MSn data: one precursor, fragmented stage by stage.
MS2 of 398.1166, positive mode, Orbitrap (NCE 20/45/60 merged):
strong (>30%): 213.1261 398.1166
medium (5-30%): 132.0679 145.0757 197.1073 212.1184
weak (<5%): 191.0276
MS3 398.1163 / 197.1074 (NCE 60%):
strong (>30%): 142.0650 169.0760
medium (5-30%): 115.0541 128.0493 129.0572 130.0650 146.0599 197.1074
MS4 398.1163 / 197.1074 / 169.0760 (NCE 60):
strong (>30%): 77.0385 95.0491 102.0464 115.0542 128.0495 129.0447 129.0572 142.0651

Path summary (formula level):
C20H20N3O4S+, minus C7H7NO4S gives C13H13N2+, minus C2H4 gives C11H9N2+
What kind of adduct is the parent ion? [M+H]+. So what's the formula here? C20H19N3O4S. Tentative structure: O=S(=O)(Nc1ccccc1-c1cn2c(n1)CCCC2)c1ccc2c(c1)OCO2.
